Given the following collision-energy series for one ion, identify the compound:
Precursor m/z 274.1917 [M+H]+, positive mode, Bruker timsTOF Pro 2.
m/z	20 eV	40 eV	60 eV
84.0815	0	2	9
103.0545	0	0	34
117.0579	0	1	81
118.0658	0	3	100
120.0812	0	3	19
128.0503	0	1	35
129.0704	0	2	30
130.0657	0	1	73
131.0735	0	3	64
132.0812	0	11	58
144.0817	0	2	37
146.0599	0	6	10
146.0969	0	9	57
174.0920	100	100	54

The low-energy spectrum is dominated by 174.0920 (C11H12NO+), the high-energy spectrum by 118.0658 (C8H8N+).
fragments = 174.0920 C11H12NO+, 146.0969 C10H12N+, 144.0817 C10H10N+, 132.0812 C9H10N+, 131.0735 C9H9N+, 130.0657 C9H8N+, 129.0704 C10H9+, 128.0503 C9H6N+
formula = C16H23N3O
smiles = CC(NCC1CCNC1)c1ccc2c(c1)CCC(=O)N2
name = 6-(1-{[(pyrrolidin-3-yl)methyl]amino}ethyl)-1,2,3,4-tetrahydroquinolin-2-one
